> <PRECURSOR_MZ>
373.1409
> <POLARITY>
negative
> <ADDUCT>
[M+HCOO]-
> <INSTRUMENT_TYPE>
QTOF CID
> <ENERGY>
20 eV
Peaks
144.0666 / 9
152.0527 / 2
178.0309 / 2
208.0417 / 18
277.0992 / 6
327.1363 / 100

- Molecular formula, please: C15H21FN2O5
- Count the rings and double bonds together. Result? 6
- Annotated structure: COCCC(CO)NC(=O)NCc1cc(F)cc2c1OCOC2
